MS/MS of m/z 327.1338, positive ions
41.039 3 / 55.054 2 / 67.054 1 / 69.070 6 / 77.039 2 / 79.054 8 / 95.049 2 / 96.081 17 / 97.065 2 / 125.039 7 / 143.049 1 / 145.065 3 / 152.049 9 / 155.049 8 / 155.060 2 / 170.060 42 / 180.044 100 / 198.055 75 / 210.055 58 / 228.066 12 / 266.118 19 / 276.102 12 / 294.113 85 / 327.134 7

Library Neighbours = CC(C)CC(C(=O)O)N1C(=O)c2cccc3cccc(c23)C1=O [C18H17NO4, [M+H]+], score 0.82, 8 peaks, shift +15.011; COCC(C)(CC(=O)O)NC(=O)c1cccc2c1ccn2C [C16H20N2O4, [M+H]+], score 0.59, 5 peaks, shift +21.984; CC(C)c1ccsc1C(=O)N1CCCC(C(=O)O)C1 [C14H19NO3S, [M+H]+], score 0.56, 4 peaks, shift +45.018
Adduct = [M+H]+
Neutral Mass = 326.1267
Formula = C18H18N2O4
Rdbe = 11
Smiles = O=C(CCCCCN1C(=O)c2cccc3cccc(c23)C1=O)NO
Name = scriptaid
Instrument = Orbitrap ID-X, MSn scans merged into one pseudo-MS2
Collision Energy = NCE 15/20/40/60 merged
